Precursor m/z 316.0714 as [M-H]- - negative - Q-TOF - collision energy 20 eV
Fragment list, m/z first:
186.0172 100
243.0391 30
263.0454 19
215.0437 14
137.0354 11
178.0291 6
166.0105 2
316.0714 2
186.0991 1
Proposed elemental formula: C13H11F4N3O2. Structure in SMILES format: CN(CCC#N)C(=O)C(=O)Nc1cc(C(F)(F)F)ccc1F.
